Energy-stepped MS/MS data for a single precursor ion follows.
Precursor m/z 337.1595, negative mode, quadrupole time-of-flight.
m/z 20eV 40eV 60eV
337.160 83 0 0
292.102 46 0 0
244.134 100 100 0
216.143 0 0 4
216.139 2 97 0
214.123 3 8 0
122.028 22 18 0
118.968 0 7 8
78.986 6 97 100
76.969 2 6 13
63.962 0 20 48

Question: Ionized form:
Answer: [M-H]-
Question: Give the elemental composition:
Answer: C17H26N2O3S
Question: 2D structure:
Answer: C1CC(c2ccccc2)CCC1CNC(=O)CS(=O)(=O)N(C)C
